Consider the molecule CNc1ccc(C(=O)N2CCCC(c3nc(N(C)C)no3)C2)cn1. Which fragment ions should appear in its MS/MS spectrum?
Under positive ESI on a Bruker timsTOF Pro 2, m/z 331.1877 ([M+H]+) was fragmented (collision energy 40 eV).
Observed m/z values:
large (30-100%):
135.056
medium (5-30%):
80.050 107.061
Ion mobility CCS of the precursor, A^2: 178.0
